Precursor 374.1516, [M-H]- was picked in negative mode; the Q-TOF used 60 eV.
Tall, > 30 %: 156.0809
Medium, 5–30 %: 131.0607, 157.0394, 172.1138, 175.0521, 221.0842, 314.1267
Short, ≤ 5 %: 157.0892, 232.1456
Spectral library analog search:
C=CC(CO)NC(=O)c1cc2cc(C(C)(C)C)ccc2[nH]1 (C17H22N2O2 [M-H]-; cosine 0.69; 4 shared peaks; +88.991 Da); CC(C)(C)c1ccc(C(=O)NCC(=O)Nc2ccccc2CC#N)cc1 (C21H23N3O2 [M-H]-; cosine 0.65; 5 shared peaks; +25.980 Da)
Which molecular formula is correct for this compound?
C22H21N3O3
What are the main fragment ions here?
175.0521 C9H7N2O2-, 172.1138 C12H14N-, 157.0394 C9H5N2O-, 156.0809 C11H10N-, 131.0607 C8H7N2-
Annotation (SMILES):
CC(C)(C)c1ccc2cc(C(=O)OCc3cc(=O)n4ccccc4n3)[nH]c2c1
